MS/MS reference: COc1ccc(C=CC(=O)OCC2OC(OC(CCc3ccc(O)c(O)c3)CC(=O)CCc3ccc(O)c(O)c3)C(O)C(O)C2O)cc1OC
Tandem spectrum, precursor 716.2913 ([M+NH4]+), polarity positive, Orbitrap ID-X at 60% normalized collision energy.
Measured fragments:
<pre>
81.033:3 C5H5O+
91.054:2 C7H7+
103.054:3 C8H7+
105.070:3 C8H9+
123.044:4 C7H7O2+
132.057:3 C9H8O+
133.064:2 C9H9O+
148.052:12 C9H8O2+
160.052:4 C10H8O2+
163.075:37 C10H11O2+
176.047:4 C10H8O3+
191.070:100 C11H11O3+
</pre>
